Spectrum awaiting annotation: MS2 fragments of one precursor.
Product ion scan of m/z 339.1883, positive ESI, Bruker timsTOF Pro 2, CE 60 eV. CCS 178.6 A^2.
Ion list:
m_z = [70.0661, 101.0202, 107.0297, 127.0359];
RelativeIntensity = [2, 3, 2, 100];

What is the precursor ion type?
[M+H]+
State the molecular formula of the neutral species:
C18H24F2N2O2
Any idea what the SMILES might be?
C1CC(C(C)NC2CCCN(Cc3ccc(F)cc3F)C2=O)CO1
